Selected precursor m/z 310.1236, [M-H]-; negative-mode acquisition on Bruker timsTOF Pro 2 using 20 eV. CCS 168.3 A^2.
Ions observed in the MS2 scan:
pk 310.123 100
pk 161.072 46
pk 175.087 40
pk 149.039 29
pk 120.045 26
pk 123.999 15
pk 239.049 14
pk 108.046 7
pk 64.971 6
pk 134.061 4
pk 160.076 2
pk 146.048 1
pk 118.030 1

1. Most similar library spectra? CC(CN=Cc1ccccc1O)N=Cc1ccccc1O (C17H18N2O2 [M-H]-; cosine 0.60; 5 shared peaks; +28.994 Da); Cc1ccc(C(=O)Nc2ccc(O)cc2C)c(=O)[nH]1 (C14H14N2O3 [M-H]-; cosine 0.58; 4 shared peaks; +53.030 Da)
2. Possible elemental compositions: C14H21N3O3S (+1.7 ppm), C13H24Cl2FN3 (-7.2 ppm), C14H18FN3O4 (+8.8 ppm); 35 CHNOPSFCl formulas within 10 ppm
3. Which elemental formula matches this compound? C14H21N3O3S
4. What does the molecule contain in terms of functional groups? phenol; aniline nitrogen; sulfonamide; benzene ring; piperazine; pyrrolidine
5. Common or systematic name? 2-[4-(pyrrolidine-1-sulfonyl)piperazin-1-yl]phenol
6. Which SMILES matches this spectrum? O=S(=O)(N1CCCC1)N1CCN(c2ccccc2O)CC1
